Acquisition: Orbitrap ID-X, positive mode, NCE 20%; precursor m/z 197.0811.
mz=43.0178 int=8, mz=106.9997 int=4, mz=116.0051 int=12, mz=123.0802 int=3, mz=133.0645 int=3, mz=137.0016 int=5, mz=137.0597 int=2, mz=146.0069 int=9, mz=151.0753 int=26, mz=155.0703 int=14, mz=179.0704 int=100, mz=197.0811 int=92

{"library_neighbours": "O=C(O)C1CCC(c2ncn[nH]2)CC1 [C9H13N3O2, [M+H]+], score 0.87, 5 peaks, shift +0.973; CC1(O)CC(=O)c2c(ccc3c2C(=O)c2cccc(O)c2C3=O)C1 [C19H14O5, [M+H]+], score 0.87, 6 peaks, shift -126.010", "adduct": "[M+H]+", "neutral_mass": "196.0736", "formula": "C10H12O4", "class": "Carbonyl compounds", "smiles": "CC(=O)c1c(O)cc(OC)cc1OC", "name": "Xanthoxylin", "reported_from": "Croton nepetifolius, Sebastiania schottiana, Zanthoxylum piasezkii and others"}
